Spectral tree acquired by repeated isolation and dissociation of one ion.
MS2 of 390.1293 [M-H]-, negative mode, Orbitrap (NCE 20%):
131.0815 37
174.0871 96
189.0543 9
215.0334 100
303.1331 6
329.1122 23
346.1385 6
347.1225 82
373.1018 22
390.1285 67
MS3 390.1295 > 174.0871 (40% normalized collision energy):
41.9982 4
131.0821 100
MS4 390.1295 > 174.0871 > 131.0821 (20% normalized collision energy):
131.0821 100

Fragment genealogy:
C18H20N3O7- -(C12H8O4)-> C6H12N3O3- -(CHNO)-> C5H11N2O2-
1. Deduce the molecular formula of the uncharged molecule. C18H21N3O7
2. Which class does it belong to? Organic acids and derivatives > Carboxylic acids and derivatives > Amino acids, peptides, and analogues
3. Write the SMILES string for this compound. Cc1c(CC(=O)NC(CCCNC(N)=O)C(=O)O)c(=O)oc2cc(O)ccc12
4. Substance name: EiM07-20341
